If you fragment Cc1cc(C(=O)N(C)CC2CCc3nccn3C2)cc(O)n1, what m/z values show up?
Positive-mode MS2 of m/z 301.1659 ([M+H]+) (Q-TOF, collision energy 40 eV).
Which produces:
mass_to_charge = 67.019 | height = 2 | annotation = C4H3O+ / mass_to_charge = 80.050 | height = 3 | annotation = C5H6N+ / mass_to_charge = 81.045 | height = 9 | annotation = C4H5N2+ / mass_to_charge = 82.053 | height = 3 | annotation = C4H6N2+ / mass_to_charge = 84.081 | height = 7 | annotation = C5H10N+ / mass_to_charge = 95.061 | height = 5 | annotation = C5H7N2+ / mass_to_charge = 106.053 | height = 2 | annotation = C6H6N2+ / mass_to_charge = 107.061 | height = 5 | annotation = C6H7N2+ / mass_to_charge = 108.045 | height = 46 | annotation = C6H6NO+ / mass_to_charge = 119.061 | height = 13 | annotation = C7H7N2+ / mass_to_charge = 120.069 | height = 17 | annotation = C7H8N2+ / mass_to_charge = 121.076 | height = 13 | annotation = C7H9N2+ / mass_to_charge = 122.084 | height = 6 | annotation = C7H10N2+ / mass_to_charge = 133.076 | height = 14 | annotation = C8H9N2+ / mass_to_charge = 135.092 | height = 100 | annotation = C8H11N2+ / mass_to_charge = 136.040 | height = 91 | annotation = C7H6NO2+ / mass_to_charge = 166.134 | height = 3 | annotation = C9H16N3+ / mass_to_charge = 167.082 | height = 3 | annotation = C8H11N2O2+ / mass_to_charge = 283.156 | height = 3 | annotation = C16H19N4O+ / mass_to_charge = 301.166 | height = 32 | annotation = C16H21N4O2+
Collision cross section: 171.1
